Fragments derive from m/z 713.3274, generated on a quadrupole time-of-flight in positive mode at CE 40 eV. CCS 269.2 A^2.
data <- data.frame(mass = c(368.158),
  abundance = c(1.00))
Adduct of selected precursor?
[2M+Na]+
If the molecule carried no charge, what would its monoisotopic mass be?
345.1689
Best-fit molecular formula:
C18H23N3O4
Determine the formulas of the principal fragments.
368.158 C18H23N3NaO4+
